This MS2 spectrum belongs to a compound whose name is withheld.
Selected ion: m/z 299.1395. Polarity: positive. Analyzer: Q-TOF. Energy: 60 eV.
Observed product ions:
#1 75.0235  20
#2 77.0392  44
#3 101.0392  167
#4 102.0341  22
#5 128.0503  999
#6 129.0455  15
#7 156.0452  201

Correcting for [M+H]+, the parent compound comes out at 299.1395 - 1.0073 = 298.1322 Da.
10 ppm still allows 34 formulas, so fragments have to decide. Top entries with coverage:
C10H18N8OS -0.7 ppm, 86%
C17H18N2O3 +1.6 ppm, 100%
C15H15FN6 -6.7 ppm, 100%
Tied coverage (C17H18N2O3 / C15H15FN6). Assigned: C17H18N2O3 | +1.6 ppm | RDBE 10
Main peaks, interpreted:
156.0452 C10H6NO+, loss of C7H13NO2
128.0503 C9H6N+, loss of C8H13NO3
77.0392 C6H5+, loss of C11H14N2O3; phenyl
Substructure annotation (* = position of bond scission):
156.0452 *C(=O)c1cccc2cccnc12
128.0503 *c1cccc2cccnc12
Final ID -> CC1CCC(C(=O)O)CN1C(=O)c1cccc2cccnc12 | C17H18N2O3
